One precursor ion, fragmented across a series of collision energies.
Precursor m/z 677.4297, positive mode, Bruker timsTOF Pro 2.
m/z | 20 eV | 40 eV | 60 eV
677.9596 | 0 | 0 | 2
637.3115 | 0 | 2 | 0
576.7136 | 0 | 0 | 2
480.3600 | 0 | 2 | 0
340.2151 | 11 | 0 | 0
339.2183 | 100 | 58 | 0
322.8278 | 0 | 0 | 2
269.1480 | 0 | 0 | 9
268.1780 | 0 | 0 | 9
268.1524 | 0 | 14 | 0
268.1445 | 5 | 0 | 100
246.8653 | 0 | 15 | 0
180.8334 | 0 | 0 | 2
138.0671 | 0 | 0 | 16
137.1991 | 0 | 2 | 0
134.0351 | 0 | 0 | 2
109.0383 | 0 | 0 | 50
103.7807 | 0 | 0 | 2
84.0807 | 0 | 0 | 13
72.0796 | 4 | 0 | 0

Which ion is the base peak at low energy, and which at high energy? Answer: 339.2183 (C20H27N4O+) and 268.1445 (C16H18N3O+), respectively.
{"adduct": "[2M+H]+", "formula": "C20H26N4O", "smiles": "Cc1[nH]ncc1C(=O)N1CCC(c2ccccc2)(N2CCCC2)CC1"}
